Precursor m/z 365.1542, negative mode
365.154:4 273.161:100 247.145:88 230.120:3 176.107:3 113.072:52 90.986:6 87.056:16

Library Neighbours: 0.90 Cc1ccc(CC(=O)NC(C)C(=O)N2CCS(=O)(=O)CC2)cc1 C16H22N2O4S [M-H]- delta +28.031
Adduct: [M-H]-
Neutral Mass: 366.1613
Formula: C18H26N2O4S
Smiles: Cc1ccc(CCC(=O)NC(C)C(=O)N2CCS(=O)(=O)CC2)c(C)c1
Instrument: Bruker timsTOF Pro 2
Collision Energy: 20/40/60 eV combined
Ccs: 185.1
